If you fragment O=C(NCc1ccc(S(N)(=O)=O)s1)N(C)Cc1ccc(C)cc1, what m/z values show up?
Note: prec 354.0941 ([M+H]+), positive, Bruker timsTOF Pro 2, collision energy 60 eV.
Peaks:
major:
105.0702
moderate:
77.0388, 79.0544, 103.0541, 112.0217
minor:
85.0107, 113.0062
Ion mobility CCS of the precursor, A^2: 180.2
